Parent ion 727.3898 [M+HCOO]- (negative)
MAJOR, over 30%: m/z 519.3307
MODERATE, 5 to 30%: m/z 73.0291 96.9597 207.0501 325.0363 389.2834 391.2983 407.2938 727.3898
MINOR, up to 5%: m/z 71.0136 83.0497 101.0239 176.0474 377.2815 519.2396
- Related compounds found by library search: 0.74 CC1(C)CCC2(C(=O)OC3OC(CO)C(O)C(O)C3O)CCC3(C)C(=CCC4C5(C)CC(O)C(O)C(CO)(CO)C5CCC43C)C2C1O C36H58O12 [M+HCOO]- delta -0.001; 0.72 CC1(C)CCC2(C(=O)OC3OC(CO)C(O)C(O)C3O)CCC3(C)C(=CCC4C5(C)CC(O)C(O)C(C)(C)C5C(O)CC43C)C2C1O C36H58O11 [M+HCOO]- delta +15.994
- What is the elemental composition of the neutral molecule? C36H58O12
- Major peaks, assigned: 519.3307 C30H47O7-; 407.2938 C28H39O2-; 207.0501 C7H11O7-; 101.0239 C4H5O3-; 83.0497 C5H7O-; 73.0291 C3H5O2-; 71.0136 C3H3O2-
- Structural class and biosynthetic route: Terpenoids; Triterpenoids
- Identified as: Combreglucoside
- Structural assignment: C12=CCC3C4(C)CC(O)C(O)C(C)(CO)C4C(O)CC3(C)C1(C)CCC1(C(=O)OC3OC(CO)C(O)C(O)C3O)CCC(C)(C)C(O)C21
- source_family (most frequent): Combretaceae
- Instrument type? Orbitrap ID-X
- Collision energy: stepped or merged NCE 20/30/60
